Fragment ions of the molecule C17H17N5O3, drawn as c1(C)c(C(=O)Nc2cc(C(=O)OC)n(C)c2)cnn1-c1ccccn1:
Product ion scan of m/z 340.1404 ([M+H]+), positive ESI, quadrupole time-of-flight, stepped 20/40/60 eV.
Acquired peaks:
LARGE [> 30 %]	186.0668
MEDIUM [5–30 %]	340.1409, 308.1145, 160.0876, 145.0401, 78.0337
SMALL [≤ 5 %]	149.0346, 131.0606
